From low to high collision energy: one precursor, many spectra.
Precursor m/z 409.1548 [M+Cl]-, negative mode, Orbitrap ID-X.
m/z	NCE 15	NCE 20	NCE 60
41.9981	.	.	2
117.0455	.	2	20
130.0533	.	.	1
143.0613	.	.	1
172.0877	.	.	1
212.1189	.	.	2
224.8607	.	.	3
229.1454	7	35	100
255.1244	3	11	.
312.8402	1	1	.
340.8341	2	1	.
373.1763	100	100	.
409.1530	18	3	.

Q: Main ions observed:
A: 255.1244 C14H15N4O-, 229.1454 C13H17N4-, 117.0455 C7H5N2-
Q: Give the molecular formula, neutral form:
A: C21H22N6O
Q: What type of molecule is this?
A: Benzene and substituted derivatives / N-phenylureas
Q: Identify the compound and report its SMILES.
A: CN1CCC(NC(=O)Nc2ccc(C#N)cc2)CC1c1nc2ccccc2[nH]1
Q: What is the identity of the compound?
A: Glasdegib
